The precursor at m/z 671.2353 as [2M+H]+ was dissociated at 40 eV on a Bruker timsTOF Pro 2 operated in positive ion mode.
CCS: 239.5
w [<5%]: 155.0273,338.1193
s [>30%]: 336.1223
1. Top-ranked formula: C15H18ClN5O2
2. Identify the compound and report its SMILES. COc1cc(Cl)ccc1CNC(=O)C1Cn2c(C)nnc2CN1
